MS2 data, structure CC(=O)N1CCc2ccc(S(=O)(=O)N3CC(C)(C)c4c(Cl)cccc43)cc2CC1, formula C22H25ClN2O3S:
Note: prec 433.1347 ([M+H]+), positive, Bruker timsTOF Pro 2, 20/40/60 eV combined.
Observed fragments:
strong (>30%): 433.1354 181.0656 166.0423
medium (5-30%): 180.0578 131.0733
weak (<5%): 369.1730 327.1626 189.1154 145.0889 130.0661
CCS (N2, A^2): 189.2
